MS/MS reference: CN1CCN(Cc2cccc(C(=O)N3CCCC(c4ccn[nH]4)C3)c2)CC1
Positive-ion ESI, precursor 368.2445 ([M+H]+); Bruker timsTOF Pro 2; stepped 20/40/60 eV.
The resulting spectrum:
70.0654:3 91.0542:33 98.0838:7 99.0916:9 119.0496:75 174.0919:3 217.1346:10 268.1449:7 368.2449:100
